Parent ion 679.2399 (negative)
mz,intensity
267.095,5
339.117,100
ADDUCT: [2M-H]-
FORMULA: C16H18F2N2O4
INSTRUMENT: Bruker timsTOF Pro 2
COLLISION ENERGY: 20 eV
CCS: 254.7
